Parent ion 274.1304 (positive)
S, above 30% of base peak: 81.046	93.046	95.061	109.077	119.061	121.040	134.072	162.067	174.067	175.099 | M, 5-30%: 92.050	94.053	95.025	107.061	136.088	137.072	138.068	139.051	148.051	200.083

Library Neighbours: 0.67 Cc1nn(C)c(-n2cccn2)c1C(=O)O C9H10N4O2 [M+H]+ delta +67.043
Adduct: [M+H]+
Candidate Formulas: C13H15N5O2 (+2.0 ppm), C12H20ClN3O2 (-4.7 ppm), C8H15F4N5O (+6.8 ppm), C10H21F2NO3S (+7.7 ppm); 17 CHNOPSFCl formulas within 10 ppm
Formula: C13H15N5O2
Smiles: Cc1nnccc1C(=O)NC1CCOC1c1ccn[nH]1
Instrument: Bruker timsTOF Pro 2
Collision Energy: 40 eV
Ccs: 165.9
